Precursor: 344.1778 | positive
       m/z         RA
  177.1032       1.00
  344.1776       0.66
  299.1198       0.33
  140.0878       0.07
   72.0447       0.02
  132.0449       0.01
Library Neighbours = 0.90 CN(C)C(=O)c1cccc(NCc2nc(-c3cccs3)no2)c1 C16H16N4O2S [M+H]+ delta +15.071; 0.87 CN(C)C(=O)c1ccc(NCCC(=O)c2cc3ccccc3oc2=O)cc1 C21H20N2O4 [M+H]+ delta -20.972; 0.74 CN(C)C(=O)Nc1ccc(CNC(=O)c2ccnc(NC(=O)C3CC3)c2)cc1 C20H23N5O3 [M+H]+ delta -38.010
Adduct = [M+H]+
Formula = C19H22FN3O2
Neutral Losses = C2H7N (dimethylamine or ethylamine) to 299.1198
Smiles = CCN(C(=O)CNc1ccc(C(=O)N(C)C)cc1)c1ccc(F)cc1
Instrument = Bruker timsTOF Pro 2
Collision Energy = 20 eV
Ccs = 192.1
